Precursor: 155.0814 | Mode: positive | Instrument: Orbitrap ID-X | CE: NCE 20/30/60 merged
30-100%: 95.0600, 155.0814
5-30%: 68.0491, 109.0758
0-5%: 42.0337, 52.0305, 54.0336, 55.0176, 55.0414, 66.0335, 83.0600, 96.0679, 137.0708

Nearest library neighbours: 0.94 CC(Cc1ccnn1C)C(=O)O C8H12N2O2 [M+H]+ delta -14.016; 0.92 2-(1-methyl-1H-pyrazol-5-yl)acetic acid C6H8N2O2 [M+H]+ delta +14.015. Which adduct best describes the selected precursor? [M+H]+. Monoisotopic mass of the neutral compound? 154.0742. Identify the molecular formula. C7H10N2O2. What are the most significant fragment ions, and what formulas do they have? 109.0758 C6H9N2+; 95.0600 C5H7N2+. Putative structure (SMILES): Cn1nccc1CCC(=O)O. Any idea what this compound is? 3-(1-methyl-1H-pyrazol-5-yl)propanoic acid.
